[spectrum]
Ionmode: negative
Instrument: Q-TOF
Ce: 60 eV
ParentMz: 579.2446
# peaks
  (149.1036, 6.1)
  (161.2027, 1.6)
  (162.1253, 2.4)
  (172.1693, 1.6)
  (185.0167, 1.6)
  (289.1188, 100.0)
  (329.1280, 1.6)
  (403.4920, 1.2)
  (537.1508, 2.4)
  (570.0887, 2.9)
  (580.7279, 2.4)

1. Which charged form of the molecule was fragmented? [2M-H]-
2. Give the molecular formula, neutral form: C15H18N2O4
3. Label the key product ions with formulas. 289.1188 C15H17N2O4-
